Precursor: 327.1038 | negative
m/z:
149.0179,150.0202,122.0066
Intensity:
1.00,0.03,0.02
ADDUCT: [M-H]-
NEUTRAL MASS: 328.1106
FORMULA: C15H16N6OS
FRAGMENTS: 149.0179 C7H5N2S-
GROUPS: urea, benzene ring, thiazole
SMILES: O=C(NCc1nnc2n1CCCC2)Nc1nc2ccccc2s1
INSTRUMENT: Bruker timsTOF Pro 2
COLLISION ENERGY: 40 eV
CCS: 179.5
